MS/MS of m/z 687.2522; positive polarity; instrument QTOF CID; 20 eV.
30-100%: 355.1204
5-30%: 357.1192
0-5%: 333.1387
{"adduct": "[2M+Na]+", "neutral_mass": "332.1307", "formula": "C16H20N4O2S", "precursor_ion": "C32H40N8NaO4S2+"}
